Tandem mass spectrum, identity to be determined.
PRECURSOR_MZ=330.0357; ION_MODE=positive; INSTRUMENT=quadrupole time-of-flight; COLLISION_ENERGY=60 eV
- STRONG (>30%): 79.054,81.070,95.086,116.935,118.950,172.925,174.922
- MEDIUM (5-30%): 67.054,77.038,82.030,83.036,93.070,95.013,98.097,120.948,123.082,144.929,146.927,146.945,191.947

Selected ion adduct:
[M+H]+
Monoisotopic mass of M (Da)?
329.0263
Give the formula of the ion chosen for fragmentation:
C13H17BrNO4+
Which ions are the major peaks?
172.925 C5H2BrO2+; 118.950 C3H4Br+; 95.086 C7H11+; 81.070 C6H9+; 79.054 C6H7+
Any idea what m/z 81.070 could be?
C6H9+
Determine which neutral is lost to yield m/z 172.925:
C8H15NO2
Formula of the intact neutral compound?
C13H16BrNO4
double_bond_equivalents:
6
Functional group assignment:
carboxylic acid; amide; furan; aryl bromide
Structure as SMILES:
C1CCC(CC(=O)O)(NC(=O)c2coc(Br)c2)CC1
Identify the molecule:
2-[1-(5-bromofuran-3-amido)cyclohexyl]acetic acid
